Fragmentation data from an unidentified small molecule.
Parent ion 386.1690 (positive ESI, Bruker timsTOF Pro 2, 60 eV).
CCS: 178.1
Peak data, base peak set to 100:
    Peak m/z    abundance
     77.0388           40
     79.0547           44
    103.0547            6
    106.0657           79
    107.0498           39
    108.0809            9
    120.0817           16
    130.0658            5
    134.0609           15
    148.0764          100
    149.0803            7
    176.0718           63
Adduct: [M+H]+
Formula: C18H22F3N3O3
Smiles: CC(=O)Nc1cc(C(=O)NCC2CCN(C(=O)C(F)(F)F)CC2)ccc1C
